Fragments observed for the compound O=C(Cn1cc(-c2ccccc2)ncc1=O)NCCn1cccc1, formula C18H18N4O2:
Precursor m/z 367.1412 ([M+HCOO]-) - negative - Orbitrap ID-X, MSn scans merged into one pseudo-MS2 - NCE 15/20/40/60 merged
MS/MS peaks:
41.998 16
44.998 2
141.046 13
157.053 52
158.061 25
169.041 17
185.072 100
321.135 39
